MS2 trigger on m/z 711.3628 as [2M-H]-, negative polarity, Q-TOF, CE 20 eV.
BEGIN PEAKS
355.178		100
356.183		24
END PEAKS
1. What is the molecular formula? C19H24N4O3
